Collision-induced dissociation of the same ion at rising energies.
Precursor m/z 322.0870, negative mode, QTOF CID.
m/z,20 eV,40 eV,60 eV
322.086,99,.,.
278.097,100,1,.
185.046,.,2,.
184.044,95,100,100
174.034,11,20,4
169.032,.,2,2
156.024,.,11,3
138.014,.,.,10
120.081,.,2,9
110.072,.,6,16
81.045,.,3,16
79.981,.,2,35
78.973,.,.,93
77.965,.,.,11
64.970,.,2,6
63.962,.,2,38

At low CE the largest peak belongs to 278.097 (C13H16N3O2S-); by high CE, 184.044 (C8H10NO2S-) is largest.
adduct	[M-H]-
formula	C14H17N3O4S
smiles	CCc1ccc(C(=O)O)cc1S(=O)(=O)NCc1cnn(C)c1
